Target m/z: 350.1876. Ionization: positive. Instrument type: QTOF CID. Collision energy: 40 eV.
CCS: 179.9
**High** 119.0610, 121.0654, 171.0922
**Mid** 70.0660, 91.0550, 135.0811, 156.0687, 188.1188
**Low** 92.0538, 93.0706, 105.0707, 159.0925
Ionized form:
[M+H]+
Formula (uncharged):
C21H23N3O2
Deduced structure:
COc1ccccc1CCC(=O)N1CCCC1c1nc2ccccc2[nH]1
